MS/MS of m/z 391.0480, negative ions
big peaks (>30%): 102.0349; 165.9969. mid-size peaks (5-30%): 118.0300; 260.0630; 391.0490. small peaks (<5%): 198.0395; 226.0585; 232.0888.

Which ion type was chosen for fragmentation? [M-H]-
Neutral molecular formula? C17H11F3N4O2S
Assign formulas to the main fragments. 165.9969 C7H4NO2S-, 102.0349 C7H4N-
What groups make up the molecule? nitrile, sulfonamide, benzene ring, pyrazole, trifluoromethyl
Top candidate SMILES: N#Cc1cccc(S(=O)(=O)Nc2cnn(-c3ccccc3)c2C(F)(F)F)c1
MS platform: Bruker timsTOF Pro 2
Energy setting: 40 eV
CCS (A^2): 182.8
